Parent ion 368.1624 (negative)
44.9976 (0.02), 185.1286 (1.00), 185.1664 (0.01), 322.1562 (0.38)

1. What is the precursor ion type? [M+HCOO]-
2. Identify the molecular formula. C16H22FN3O3
3. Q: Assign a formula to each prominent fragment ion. 322.1562 C16H21FN3O3-
4. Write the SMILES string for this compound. O(C(=O)Nc1ccc(F)cc1)C1CCCC(NC(=O)NCC)C1
5. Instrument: Orbitrap ID-X
6. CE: 15% (normalized)
